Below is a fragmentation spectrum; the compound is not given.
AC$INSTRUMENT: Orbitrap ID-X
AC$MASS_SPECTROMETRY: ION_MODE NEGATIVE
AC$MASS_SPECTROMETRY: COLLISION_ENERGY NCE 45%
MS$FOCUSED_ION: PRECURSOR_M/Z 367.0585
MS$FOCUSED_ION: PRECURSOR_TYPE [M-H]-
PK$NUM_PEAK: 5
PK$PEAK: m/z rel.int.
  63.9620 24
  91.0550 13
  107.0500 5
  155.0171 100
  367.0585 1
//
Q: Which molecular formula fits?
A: C19H16N2O2S2
Q: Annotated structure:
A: Cc1ccc(S(=O)(=O)Nc2cc(-c3ccc(C#N)s3)ccc2C)cc1
